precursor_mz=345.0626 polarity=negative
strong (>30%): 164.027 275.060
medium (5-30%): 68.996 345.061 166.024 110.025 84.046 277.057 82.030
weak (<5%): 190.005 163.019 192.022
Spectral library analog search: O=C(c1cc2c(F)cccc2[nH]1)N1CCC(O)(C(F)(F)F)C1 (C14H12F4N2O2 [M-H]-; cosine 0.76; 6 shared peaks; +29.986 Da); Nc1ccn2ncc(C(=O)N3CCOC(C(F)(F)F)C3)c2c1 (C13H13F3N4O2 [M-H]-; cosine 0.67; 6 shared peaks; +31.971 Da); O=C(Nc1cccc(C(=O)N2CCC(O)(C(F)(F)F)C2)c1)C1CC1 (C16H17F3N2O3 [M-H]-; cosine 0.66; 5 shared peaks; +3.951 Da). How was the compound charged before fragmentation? [M-H]-. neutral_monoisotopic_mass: 346.0696. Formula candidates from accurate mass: C14H15FO9 (-0.4 ppm), C15H14ClF3N2O2 (+0.8 ppm), C10H12ClFN8O3 (-1.8 ppm), C13H19ClN4OS2 (+2.9 ppm), C11H15N4O7P (+5.9 ppm); 113 CHNOPSFCl formulas within 10 ppm. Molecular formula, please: C15H14ClF3N2O2. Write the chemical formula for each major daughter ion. 275.060 C14H12ClN2O2-, 164.027 C9H7ClN-, 110.025 C5H4NO2-, 84.046 C4H6NO-, 68.996 CF3-. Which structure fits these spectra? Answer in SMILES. Cc1[nH]c2ccc(Cl)cc2c1C(=O)N1CCC(O)(C(F)(F)F)C1. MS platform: Bruker timsTOF Pro 2. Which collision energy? 40 eV. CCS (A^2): 169.4.
